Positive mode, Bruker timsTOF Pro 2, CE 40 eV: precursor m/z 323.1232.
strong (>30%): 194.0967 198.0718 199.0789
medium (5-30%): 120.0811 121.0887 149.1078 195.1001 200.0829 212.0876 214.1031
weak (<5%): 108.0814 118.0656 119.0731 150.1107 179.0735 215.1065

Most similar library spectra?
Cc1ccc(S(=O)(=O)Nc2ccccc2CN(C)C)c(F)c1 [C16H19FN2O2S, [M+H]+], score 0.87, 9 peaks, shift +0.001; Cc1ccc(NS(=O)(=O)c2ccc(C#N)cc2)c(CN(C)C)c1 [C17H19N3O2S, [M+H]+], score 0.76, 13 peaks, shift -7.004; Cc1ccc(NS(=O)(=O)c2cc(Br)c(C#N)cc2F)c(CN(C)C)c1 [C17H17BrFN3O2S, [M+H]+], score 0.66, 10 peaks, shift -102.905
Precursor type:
[M+H]+
Neutral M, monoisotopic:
322.1151
Which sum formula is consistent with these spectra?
C16H19FN2O2S
Fragment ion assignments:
149.1078 C9H13N2+, 121.0887 C8H11N+, 120.0811 C8H10N+
Groups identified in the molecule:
tertiary amine, aniline nitrogen, sulfonamide, benzene ring, aryl fluoride
Please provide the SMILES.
Cc1ccc(NS(=O)(=O)c2ccccc2F)c(CN(C)C)c1
